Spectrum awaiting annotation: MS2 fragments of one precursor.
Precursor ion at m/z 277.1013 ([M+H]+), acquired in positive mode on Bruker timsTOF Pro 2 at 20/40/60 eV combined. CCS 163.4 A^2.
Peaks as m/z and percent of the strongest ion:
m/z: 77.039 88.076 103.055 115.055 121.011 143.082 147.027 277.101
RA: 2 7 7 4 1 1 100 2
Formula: C14H16N2O2S
Smiles: O=C(NCc1cc2ccccc2s1)NC1CC(O)C1
Name: 1-[(1-benzothiophen-2-yl)methyl]-3-[(1s,3s)-3-hydroxycyclobutyl]urea
